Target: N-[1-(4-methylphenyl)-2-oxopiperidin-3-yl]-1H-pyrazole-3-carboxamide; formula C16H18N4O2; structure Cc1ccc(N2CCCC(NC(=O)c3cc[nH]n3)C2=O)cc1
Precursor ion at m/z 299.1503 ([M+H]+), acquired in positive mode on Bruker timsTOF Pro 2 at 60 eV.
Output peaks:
up to 5%:
65.0391 [C5H5+]	105.0701 [C8H9+]	106.0648 [C7H8N+]
5 to 30%:
70.0652 [C4H8N+]	117.0577 [C8H7N+]	120.0810 [C8H10N+]	130.0654 [C9H8N+]	132.0810 [C9H10N+]	143.0733 [C10H9N+]	144.0815 [C10H10N+]	145.0887 [C10H11N+]	158.0972 [C11H12N+]
over 30%:
91.0545 [C7H7+]	95.0244 [C4H3N2O+]	118.0655 [C8H8N+]	160.1126 [C11H14N+]
